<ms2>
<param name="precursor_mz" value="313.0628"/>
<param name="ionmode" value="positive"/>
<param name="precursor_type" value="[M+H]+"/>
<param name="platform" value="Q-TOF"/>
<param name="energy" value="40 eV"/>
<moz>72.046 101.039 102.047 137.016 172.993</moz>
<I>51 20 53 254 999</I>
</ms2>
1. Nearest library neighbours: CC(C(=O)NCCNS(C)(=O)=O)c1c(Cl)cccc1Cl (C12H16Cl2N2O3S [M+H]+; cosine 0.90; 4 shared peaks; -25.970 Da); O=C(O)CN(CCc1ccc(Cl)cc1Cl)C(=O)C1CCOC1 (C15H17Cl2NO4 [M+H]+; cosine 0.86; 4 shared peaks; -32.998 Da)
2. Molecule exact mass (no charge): 312.0545
3. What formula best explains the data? C13H14Cl2N4O
4. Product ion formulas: 172.993 C8H7Cl2+; 137.016 C8H6Cl+; 102.047 C8H6+
5. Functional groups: amide; benzene ring; aryl chloride
6. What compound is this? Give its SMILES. n1(CCC(=O)NC(C)c2ccc(Cl)c(Cl)c2)cncn1
